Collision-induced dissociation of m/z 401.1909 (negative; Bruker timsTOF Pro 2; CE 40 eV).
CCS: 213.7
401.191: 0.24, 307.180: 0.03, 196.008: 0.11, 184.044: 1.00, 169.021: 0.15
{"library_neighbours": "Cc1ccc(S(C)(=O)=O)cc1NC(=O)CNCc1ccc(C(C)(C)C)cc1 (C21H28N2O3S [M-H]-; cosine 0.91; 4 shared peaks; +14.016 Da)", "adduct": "[M-H]-", "candidate_formulas": "C22H30N2O3S (+1.2 ppm), C14H26N8O6 (+1.6 ppm), C17H31ClN6OS (+3.3 ppm), C14H26F4N6O3 (-5.2 ppm), C16H35O9P (-9.2 ppm); 98 CHNOPSFCl formulas within 10 ppm", "formula": "C22H30N2O3S", "rdbe": "9", "smiles": "Cc1ccc(S(C)(=O)=O)cc1NC(=O)CN(C)Cc1ccc(C(C)(C)C)cc1"}
